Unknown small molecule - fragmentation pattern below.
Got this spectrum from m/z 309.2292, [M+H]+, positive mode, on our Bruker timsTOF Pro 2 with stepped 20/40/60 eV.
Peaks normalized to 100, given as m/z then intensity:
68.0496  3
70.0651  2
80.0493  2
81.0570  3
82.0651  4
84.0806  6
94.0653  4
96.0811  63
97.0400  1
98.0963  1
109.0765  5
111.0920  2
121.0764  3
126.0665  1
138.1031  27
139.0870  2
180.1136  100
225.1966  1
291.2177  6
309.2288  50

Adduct [M+H]+ -> M = 309.2292 - 1.0073 = 308.2219 Da
Within 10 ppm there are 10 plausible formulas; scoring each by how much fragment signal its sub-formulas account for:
C16H28N4O2 +2.3 ppm, 100%
C11H29ClN8 +5.0 ppm, 46%
C9H25FN10O +7.3 ppm, 39%
Second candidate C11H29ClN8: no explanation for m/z 291.2177. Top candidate C16H28N4O2: C16H27N4O+.
On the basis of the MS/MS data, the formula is C16H28N4O2 (+2.3 ppm; 5 rings and double bonds).
Peak-by-peak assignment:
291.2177 C16H27N4O+, loss of water (H2O)
180.1136 C9H14N3O+, loss of C7H15NO
138.1031 C7H12N3+, loss of C9H17NO2
109.0765 C6H9N2+, loss of C10H20N2O2
96.0811 C6H10N+, loss of C10H19N3O2
84.0806 C5H10N+, loss of C11H19N3O2; tetrahydropyridinium (piperidine type)
82.0651 C5H8N+, loss of C11H21N3O2
The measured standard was 1-[({1-[(5-methyl-1,2,4-oxadiazol-3-yl)methyl]piperidin-3-yl}amino)methyl]cyclohexan-1-ol (C16H28N4O2), SMILES Cc1nc(CN2CCCC(NCC3(O)CCCCC3)C2)no1.
